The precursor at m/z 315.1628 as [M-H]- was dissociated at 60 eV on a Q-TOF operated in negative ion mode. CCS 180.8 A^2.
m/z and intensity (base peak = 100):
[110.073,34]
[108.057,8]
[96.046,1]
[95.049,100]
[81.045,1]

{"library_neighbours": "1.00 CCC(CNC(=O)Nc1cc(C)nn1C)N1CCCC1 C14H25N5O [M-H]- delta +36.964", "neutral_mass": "316.1699", "formula": "C17H21FN4O", "smiles": "Cc1cc(NC(=O)N2CCCC2Cc2ccc(F)cc2)n(C)n1"}
